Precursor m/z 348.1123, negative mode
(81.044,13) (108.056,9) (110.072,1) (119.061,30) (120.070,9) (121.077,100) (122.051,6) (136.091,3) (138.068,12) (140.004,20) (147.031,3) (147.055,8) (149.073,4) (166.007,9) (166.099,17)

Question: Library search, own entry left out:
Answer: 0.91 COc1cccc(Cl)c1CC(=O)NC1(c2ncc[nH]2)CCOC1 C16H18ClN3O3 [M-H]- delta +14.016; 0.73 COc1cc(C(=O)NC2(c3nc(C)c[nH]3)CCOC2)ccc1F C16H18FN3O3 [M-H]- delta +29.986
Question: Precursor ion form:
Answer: [M-H]-
Question: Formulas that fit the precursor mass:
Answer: C17H20ClN3O3 (+0.7 ppm), C13H26Cl2FNO4 (-7.8 ppm), C13H24ClN5S2 (+9.8 ppm); 80 CHNOPSFCl formulas within 10 ppm
Question: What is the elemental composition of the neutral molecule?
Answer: C17H20ClN3O3
Question: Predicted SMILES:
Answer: COc1cccc(Cl)c1CC(=O)NC1(c2nc(C)c[nH]2)CCOC1
Question: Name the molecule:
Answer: 2-(2-chloro-6-methoxyphenyl)-N-[3-(4-methyl-1H-imidazol-2-yl)oxolan-3-yl]acetamide
Question: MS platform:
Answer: Bruker timsTOF Pro 2
Question: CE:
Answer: 60 eV
Question: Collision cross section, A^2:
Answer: 188.8
